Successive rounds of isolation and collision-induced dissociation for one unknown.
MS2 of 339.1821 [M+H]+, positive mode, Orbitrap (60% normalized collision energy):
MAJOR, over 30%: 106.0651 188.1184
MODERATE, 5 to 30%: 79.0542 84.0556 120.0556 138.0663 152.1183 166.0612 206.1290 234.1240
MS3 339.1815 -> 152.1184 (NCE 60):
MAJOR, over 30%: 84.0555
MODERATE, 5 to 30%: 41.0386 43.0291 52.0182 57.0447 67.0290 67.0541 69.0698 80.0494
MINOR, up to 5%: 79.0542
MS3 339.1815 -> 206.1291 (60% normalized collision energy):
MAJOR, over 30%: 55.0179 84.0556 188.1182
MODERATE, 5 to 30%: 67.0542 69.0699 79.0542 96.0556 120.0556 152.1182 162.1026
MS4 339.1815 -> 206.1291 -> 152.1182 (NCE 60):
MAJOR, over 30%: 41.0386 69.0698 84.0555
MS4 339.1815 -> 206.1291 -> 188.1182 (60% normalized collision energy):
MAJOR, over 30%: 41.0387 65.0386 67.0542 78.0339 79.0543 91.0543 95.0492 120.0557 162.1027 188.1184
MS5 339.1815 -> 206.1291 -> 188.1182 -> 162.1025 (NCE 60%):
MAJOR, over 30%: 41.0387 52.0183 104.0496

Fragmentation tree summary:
C19H23N4O2+ -(C11H9NO2)-> C8H14N3+
C19H23N4O2+ -(C8H7NO)-> C11H16N3O+ -(C3H2O)-> C8H14N3+
C19H23N4O2+ -(C8H7NO)-> C11H16N3O+ -(H2O)-> C11H14N3+ -(C2H2)-> C9H12N3+
Give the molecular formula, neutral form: C19H22N4O2. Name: N-(5-cyclopentyl-1H-pyrazol-3-yl)-5-oxo-1-phenylpyrrolidine-3-carboxamide. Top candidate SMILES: O=C(Nc1cc(C2CCCC2)[nH]n1)C1CC(=O)N(c2ccccc2)C1.
